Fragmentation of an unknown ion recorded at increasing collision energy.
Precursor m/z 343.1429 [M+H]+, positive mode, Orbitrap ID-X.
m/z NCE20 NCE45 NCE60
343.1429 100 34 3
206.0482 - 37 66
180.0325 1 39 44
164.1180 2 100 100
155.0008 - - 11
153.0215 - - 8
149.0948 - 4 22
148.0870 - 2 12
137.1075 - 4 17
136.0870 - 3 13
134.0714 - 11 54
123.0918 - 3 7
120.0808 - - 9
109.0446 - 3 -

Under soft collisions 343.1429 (C17H20ClN6+) leads; under hard collisions 164.1180 (C9H14N3+) leads.
Q: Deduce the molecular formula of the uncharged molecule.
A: C17H19ClN6
Q: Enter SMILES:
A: CCc1c(C)ncnc1N1CCN(c2ncc(C#N)cc2Cl)CC1
Q: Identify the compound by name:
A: 5-Chloro-6-[4-(5-ethyl-6-methylpyrimidin-4-yl)piperazin-1-yl]pyridine-3-carbonitrile
